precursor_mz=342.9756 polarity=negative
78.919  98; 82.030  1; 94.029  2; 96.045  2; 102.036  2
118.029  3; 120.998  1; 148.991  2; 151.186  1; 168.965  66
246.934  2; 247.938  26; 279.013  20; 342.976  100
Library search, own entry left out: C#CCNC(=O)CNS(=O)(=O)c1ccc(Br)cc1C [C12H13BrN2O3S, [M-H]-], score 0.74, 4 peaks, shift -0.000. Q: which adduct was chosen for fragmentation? [M-H]-. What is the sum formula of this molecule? C12H13BrN2O3S. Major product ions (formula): 247.938 C7H7BrNO2S-; 168.965 C7H6Br-; 78.919 Br-. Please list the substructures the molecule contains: sulfonamide, benzene ring, aryl bromide. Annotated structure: Cc1conc1CS(=O)(=O)NCc1ccccc1Br. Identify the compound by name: N-[(2-bromophenyl)methyl]-1-(4-methyl-1,2-oxazol-3-yl)methanesulfonamide. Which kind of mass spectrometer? Bruker timsTOF Pro 2. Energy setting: stepped 20/40/60 eV. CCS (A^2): 166.9.
